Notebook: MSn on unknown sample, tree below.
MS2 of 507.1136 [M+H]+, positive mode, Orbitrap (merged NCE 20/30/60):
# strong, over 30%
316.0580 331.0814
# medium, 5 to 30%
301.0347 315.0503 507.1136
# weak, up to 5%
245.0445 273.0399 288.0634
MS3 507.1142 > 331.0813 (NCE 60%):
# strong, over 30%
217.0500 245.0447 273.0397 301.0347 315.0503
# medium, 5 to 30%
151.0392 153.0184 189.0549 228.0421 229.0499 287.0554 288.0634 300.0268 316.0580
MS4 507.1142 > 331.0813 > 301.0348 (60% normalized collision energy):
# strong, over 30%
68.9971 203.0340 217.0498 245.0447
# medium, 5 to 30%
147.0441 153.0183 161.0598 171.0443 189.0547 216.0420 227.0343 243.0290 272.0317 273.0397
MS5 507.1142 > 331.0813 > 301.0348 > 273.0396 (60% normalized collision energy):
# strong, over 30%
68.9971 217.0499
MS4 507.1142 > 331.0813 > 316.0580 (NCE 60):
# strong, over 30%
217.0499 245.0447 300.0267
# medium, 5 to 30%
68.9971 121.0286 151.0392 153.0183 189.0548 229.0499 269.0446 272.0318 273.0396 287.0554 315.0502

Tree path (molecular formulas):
C23H23O13+ -(C6H8O6)-> C17H15O7+ -(C2H6)-> C15H9O7+ -(CO)-> C14H9O6+
C23H23O13+ -(C6H8O6)-> C17H15O7+ -(CH3)-> C16H12O7+
1. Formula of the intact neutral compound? C23H22O13
2. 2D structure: COc1cc(-c2oc3cc(OC4OC(C(=O)O)C(O)C(O)C4O)cc(O)c3c(=O)c2OC)ccc1O
